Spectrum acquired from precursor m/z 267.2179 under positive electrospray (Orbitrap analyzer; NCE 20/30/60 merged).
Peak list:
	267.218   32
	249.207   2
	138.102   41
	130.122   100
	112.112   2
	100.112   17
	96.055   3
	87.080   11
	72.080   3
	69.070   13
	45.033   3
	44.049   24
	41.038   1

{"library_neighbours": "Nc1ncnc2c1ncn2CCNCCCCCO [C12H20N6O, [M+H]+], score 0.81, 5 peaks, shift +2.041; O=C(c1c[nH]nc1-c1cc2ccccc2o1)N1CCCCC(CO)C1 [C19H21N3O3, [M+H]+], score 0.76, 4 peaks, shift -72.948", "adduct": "[M+H]+", "candidate_formulas": "C14H26N4O (-0.1 ppm), C11H27FN4O2 (-4.4 ppm)", "formula": "C14H26N4O", "smiles": "CC(N(C)Cc1nnc2n1CCCCC2)C(C)(C)O"}
